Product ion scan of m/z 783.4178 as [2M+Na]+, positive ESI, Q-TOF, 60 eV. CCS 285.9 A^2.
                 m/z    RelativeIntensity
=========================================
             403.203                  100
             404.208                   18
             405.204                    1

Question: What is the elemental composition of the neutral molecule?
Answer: C20H32N2O3S
